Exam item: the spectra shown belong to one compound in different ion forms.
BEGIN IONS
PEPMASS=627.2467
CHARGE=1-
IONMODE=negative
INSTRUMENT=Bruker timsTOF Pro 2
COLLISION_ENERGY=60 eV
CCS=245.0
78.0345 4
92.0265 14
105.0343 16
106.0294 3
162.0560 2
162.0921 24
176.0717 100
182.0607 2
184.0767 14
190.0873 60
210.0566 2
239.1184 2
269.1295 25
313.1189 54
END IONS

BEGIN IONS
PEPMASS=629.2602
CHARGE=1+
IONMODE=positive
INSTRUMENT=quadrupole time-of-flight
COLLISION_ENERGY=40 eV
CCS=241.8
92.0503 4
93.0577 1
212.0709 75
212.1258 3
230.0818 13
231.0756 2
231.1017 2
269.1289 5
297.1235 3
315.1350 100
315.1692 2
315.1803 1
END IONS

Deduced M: 314.1270 from 627.2467 as [2M-H]-; 314.1265 from 629.2602 as [2M+H]+.
{"formula": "C17H18N2O4", "fragments": "from the [2M-H]- precursor, 313.1189 C17H17N2O4-; 269.1295 C16H17N2O2-; 190.0873 C11H12NO2-; 176.0717 C10H10NO2-; 162.0921 C10H12NO-", "smiles": "CCC(NC(=O)c1cccc(OCc2cccnc2)c1)C(=O)O"}
